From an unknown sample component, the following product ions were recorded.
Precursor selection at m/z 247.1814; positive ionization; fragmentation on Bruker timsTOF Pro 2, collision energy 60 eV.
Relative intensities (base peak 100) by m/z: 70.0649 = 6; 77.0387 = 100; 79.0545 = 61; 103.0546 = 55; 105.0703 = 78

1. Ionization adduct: [M+H]+
2. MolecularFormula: C15H22N2O
3. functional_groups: amide; primary amine; benzene ring
4. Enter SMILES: CN(CCc1ccccc1)C(=O)CC1(N)CCC1
